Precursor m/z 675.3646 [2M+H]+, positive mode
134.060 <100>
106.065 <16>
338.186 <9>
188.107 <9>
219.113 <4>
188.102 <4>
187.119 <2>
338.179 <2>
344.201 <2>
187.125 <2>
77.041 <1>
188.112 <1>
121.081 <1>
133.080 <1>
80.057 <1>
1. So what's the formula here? C20H23N3O2
2. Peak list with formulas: 338.186 C20H24N3O2+, 219.113 C12H15N2O2+, 188.107 C12H14NO+, 134.060 C8H8NO+, 106.065 C7H8N+
3. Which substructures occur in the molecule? amide; benzene ring; pyridine
4. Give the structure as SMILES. Cc1ccc(C(=O)NCCCC(=O)N2CCc3ccccc32)c(C)n1
5. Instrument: Bruker timsTOF Pro 2
6. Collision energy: 60 eV
7. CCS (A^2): 260.1
